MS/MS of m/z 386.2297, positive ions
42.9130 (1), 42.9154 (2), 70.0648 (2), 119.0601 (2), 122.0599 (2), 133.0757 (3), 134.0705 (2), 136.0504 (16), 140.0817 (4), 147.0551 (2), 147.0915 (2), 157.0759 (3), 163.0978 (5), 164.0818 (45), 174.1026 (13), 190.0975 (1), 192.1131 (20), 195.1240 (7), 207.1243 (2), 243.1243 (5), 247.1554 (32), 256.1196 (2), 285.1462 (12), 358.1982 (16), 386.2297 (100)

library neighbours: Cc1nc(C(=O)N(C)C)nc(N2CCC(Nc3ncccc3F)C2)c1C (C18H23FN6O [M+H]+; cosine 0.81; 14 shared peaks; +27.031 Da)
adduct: [M+H]+
neutral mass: 385.2226
formula: C19H27N7O2
precursor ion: C19H28N7O2+
fragments: 247.1554 C13H19N4O+; 192.1131 C10H14N3O+; 164.0818 C8H10N3O+
smiles: C1CC(Nc2nccc(OCC)n2)CN1c1nc(C(=O)N(C)C)nc(C)c1C
instrument: Orbitrap ID-X
collision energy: merged NCE 20/45/60
